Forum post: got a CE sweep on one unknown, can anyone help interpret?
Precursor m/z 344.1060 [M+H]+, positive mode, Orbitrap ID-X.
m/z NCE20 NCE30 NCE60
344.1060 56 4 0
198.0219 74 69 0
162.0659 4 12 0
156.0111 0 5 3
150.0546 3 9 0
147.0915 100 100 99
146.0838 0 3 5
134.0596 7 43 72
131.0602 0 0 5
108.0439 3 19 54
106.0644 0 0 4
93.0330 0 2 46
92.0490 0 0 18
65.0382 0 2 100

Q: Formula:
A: C17H17N3O3S
Q: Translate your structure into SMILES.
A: CC(=O)Nc1ccc(S(=O)(=O)n2cnc3cc(C)c(C)cc32)cc1
